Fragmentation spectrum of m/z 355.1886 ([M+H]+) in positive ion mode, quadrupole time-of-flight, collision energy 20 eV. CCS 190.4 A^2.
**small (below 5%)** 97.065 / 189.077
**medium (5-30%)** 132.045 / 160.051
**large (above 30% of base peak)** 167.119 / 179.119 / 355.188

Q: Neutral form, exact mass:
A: 354.1804
Q: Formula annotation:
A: C18H22N6O2
Q: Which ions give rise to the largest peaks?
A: 179.119 C10H15N2O+; 167.119 C9H15N2O+; 160.051 C8H6N3O+; 132.045 C8H6NO+; 97.065 C6H9O+
Q: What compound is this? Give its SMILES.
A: Cn1nccc1C1OCCCC1CNC(=O)c1ccc2nnn(C)c2c1
